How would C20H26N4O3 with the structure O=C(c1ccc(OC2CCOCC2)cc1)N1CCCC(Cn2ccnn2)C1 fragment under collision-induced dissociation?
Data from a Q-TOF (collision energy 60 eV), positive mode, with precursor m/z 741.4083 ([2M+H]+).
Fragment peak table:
MINOR, ≤ 5 %:
371.209 [C20H27N4O3+]
INTERMEDIATE, 5–30 %:
302.176 [C18H24NO3+]
DOMINANT, > 30 %:
121.029 [C7H5O2+], 205.086 [C12H13O3+]
